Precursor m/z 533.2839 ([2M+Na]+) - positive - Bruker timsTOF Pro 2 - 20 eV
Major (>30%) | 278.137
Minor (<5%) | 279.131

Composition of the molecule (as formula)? C13H21NO4
